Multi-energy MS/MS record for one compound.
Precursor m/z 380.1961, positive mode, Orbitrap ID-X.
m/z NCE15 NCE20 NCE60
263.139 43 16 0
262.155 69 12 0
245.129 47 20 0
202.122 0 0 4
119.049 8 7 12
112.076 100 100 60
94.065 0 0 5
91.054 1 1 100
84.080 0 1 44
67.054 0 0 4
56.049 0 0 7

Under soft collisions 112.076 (C6H10NO+) leads; under hard collisions 91.054 (C7H7+) leads.
Fragmented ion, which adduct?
[M+H]+
List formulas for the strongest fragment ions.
262.155 C14H20N3O2+, 245.129 C14H17N2O2+, 119.049 C8H7O+, 112.076 C6H10NO+, 91.054 C7H7+, 84.080 C5H10N+
Write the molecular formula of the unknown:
C22H25N3O3
Putative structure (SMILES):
O=C(NCc1ccccc1)C1CCN(C(=O)NC2COc3ccccc32)CC1
Name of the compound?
N4-benzyl-N1-(2,3-dihydro-1-benzofuran-3-yl)piperidine-1,4-dicarboxamide
